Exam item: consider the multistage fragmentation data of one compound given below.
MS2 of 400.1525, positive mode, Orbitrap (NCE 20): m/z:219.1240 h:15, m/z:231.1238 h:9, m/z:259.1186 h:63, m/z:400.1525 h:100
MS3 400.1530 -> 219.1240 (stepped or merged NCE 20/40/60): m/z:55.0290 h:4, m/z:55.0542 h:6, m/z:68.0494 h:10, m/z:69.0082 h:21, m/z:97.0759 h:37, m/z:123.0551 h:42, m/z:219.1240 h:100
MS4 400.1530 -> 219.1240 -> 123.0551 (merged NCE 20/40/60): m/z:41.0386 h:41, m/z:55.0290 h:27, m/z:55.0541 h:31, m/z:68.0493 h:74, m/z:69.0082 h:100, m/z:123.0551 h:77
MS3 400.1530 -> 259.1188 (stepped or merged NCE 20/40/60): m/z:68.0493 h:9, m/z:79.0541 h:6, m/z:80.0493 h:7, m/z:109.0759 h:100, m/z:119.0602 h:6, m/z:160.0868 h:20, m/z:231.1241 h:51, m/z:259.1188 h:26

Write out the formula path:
C20H23ClN5O2+ -(C9H8ClNO)-> C11H15N4O+ -(C5H8N2)-> C6H7N2O+
C20H23ClN5O2+ -(C7H8ClN)-> C13H15N4O2+
In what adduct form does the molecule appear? [M+H]+. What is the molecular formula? C20H22ClN5O2. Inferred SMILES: n1(CC(=O)NCc2ccccc2Cl)c(-n2nc(C)cc2C)nc(C)c(C)c1=O.
